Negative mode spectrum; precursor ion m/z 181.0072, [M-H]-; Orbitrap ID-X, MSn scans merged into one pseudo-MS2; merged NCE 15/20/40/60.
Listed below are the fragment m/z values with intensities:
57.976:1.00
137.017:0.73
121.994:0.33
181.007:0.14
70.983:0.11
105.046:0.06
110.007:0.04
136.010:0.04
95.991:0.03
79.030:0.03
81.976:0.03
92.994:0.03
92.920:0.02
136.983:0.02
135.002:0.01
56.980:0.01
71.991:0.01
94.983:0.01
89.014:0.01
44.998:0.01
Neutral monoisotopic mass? 182.0150. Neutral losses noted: CO2 (carbon dioxide) to 137.017. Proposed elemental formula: C7H6N2O2S. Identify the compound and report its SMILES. Cc1nc2sccn2c1C(=O)O.
